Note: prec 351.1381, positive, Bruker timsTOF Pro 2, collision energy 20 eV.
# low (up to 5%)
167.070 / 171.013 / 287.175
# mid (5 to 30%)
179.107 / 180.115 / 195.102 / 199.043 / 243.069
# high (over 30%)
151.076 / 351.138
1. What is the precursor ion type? [M+H]+
2. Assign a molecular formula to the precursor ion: C17H23N2O4S+
3. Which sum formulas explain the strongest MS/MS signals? 243.069 C11H15O4S+, 199.043 C9H11O3S+, 180.115 C11H16O2+, 179.107 C11H15O2+, 151.076 C9H11O2+
4. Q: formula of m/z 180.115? C11H16O2+
5. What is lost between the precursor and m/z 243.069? C6H8N2
6. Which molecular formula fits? C17H22N2O4S
7. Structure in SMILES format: CCOc1cc(S(=O)(=O)Nc2cccc(C)n2)c(OCC)cc1C
